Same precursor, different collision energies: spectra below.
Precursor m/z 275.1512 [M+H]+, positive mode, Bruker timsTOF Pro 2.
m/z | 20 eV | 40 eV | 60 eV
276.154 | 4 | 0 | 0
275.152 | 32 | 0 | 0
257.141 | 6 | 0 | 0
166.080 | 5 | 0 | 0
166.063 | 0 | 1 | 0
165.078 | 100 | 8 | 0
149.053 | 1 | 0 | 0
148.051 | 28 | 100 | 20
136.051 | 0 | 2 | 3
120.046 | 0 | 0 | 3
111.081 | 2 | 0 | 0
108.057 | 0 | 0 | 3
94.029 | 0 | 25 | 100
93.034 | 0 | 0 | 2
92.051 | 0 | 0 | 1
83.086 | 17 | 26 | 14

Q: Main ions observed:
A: 165.078 C7H9N4O+, 148.051 C7H6N3O+, 83.086 C6H11+
Q: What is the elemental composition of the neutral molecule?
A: C14H18N4O2
Q: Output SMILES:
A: O=C(NCc1nc(-c2ccco2)n[nH]1)C1CCCCC1
Q: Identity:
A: N-{[3-(furan-2-yl)-1H-1,2,4-triazol-5-yl]methyl}cyclohexanecarboxamide
